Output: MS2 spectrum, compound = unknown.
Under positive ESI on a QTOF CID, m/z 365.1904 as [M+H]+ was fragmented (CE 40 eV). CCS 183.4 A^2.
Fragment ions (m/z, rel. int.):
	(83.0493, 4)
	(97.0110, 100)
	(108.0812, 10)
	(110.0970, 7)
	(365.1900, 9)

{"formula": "C19H28N2O3S", "name": "N-{6-azaspiro[2.5]octan-1-yl}-2-[(oxolan-3-yl)methoxy]-N-[(thiophen-3-yl)methyl]acetamide", "smiles": "N1CCC2(CC1)CC2N(Cc1ccsc1)C(=O)COCC1CCOC1"}
